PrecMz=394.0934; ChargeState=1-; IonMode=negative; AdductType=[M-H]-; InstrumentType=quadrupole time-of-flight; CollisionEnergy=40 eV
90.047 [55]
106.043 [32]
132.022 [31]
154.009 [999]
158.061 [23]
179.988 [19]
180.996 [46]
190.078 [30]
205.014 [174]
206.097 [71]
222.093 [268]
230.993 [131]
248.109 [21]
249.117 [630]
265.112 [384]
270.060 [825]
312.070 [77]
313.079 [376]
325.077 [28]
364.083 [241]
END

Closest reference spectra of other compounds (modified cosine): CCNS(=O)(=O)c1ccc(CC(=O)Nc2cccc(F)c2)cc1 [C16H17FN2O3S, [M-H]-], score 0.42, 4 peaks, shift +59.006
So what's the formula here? C19H19F2NO4S
Which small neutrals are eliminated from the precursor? CH2O (formaldehyde) to 364.083
Any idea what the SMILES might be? O=C(Cc1ccc(S(=O)(=O)C(F)F)cc1)N1CCc2ccccc2C1CO
